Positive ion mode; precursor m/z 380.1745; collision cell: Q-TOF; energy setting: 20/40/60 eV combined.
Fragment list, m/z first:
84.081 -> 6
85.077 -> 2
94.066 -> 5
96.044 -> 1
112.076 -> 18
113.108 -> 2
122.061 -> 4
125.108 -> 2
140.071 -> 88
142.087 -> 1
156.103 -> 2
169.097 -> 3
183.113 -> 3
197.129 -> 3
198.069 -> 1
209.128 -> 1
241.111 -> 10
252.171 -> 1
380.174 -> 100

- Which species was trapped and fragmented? [M+H]+
- Which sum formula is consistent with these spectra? C19H26ClN3O3
- What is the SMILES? CN1CCC(C(=O)N2CCN(CCOc3ccc(Cl)cc3)CC2)CC1=O
